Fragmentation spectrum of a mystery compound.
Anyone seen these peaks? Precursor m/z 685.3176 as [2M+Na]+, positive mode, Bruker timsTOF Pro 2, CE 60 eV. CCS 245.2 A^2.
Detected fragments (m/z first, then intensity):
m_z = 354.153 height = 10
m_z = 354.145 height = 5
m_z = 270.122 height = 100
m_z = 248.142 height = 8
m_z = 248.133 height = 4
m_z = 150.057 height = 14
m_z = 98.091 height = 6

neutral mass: 331.1644
precursor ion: C32H42N10NaO6+
fragments: 354.153 C16H21N5NaO3+, 270.122 C13H17N3NaO2+
formula: C16H21N5O3
rdbe: 9
groups: amide; tertiary amine; pyridine; piperazine
smiles: CCOc1ncccc1C(=O)N1CCN(C)C(c2nc(C)no2)C1
